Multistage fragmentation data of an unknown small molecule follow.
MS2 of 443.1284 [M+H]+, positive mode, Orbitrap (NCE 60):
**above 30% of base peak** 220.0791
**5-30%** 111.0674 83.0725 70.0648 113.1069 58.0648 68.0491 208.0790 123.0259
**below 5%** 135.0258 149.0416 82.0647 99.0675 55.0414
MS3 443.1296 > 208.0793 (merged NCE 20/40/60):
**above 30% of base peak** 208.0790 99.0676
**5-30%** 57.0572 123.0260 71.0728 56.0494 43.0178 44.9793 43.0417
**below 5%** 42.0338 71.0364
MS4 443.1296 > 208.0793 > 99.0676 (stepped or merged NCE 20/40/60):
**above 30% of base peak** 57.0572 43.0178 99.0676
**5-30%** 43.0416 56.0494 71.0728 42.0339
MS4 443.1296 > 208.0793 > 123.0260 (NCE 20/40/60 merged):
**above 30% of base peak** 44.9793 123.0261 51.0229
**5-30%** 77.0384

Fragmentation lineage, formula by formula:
C22H24ClN4O2S+ -(C11H10ClN3O)-> C11H14NOS+ -(C6H5S)-> C5H9NO+
C22H24ClN4O2S+ -(C11H10ClN3O)-> C11H14NOS+ -(C4H7NO)-> C7H7S+
Molecular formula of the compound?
C22H23ClN4O2S
Putative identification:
1-(4-{[3-(4-CHLOROPHENYL)-1,2,4-OXADIAZOL-5-YL]METHYL}-1,4-DIAZEPAN-1-YL)-2-(PHENYLSULFANYL)ETHAN-1-ONE
Proposed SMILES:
O=C(CSc1ccccc1)N1CCCN(Cc2nc(-c3ccc(Cl)cc3)no2)CC1
